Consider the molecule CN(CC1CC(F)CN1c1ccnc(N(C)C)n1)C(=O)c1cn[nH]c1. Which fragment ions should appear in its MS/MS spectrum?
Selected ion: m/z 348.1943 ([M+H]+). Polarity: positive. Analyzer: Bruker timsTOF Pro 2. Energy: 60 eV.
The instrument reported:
95.0242   1000 | 95.0604   178 | 96.0811   139 | 97.0759   106 | 106.0650   113 | 108.0562   125 | 109.0632   169 | 122.0716   778 | 139.0980   88 | 163.0983   88 | 177.1142   105 | 187.0981   90 | 189.1138   216 | 203.1297   518 | 223.1355   325
CCS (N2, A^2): 184.7
